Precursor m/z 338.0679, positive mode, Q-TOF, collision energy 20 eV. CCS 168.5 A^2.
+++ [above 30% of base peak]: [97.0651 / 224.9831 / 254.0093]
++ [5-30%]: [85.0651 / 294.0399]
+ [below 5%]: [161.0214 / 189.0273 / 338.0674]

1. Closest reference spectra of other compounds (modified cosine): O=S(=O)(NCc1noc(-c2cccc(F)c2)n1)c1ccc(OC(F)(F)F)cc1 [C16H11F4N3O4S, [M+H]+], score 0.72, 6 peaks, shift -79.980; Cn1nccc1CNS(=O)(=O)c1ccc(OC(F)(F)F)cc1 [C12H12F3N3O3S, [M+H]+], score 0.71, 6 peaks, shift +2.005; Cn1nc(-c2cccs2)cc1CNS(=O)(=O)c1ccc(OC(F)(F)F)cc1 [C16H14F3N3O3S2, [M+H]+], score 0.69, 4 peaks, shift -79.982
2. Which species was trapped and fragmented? [M+H-H2O]+
3. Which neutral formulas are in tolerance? C13H16F3NO5S (+3.0 ppm), C18H14ClN3O3 (-3.3 ppm), C14H9F4N5O2 (+5.5 ppm), C8H14F5N5O3S (-7.2 ppm); 111 CHNOPSFCl formulas within 10 ppm
4. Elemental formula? C13H16F3NO5S
5. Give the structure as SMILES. CC1OCCC1(O)CNS(=O)(=O)c1cccc(OC(F)(F)F)c1
